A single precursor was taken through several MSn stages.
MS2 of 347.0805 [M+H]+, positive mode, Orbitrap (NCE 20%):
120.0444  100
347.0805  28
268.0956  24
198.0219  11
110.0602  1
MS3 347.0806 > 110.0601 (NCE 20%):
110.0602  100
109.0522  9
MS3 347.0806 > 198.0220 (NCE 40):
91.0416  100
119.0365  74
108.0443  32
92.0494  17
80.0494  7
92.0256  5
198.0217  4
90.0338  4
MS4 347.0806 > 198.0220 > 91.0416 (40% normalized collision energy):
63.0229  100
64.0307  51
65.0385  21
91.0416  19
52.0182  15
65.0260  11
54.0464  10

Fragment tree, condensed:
C15H15N4O4S+ -(C7H7N3O)-> C8H8NO3S+ -(C2H3O3S)-> C6H5N+
What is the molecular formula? C15H14N4O4S
Deduced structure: Cc1noc2ncc(NC(=O)c3cccc(NS(C)(=O)=O)c3)cc12
